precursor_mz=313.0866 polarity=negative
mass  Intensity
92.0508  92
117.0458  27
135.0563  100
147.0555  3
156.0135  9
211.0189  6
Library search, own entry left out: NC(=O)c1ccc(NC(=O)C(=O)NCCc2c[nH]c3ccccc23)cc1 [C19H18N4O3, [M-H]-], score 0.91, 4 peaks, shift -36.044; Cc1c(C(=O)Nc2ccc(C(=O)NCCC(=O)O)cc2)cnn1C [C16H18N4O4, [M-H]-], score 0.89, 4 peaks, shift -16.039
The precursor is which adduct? [M-H]-
Candidate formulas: C13H18N2O5S (+0.7 ppm), C8H19ClN6O3S (+3.5 ppm), C9H11F5N6O (+7.7 ppm), C19H11FN4 (-9.2 ppm); 65 CHNOPSFCl formulas within 10 ppm
Formula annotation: C13H18N2O5S
Elemental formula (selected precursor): C13H17N2O5S-
Give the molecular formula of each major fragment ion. 211.0189 C8H7N2O3S-, 156.0135 C6H6NO2S-, 92.0508 C6H6N-
Compound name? ethyl 2-methyl-3-[(4-sulfamoylphenyl)formamido]propanoate
SMILES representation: CCOC(=O)C(C)CNC(=O)c1ccc(S(N)(=O)=O)cc1
Instrument: Bruker timsTOF Pro 2
CE: 40 eV
Collision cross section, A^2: 180.6
